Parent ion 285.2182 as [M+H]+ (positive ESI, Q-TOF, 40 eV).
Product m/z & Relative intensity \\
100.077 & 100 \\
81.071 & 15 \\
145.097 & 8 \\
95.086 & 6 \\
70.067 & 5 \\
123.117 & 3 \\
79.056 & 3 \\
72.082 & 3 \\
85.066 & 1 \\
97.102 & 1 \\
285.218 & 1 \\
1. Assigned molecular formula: C15H28N2O3
2. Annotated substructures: amide; tertiary amine; morpholine
3. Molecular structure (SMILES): C(C(C)C)C1CC(NC(=O)C2CN(C)CCO2)CCO1
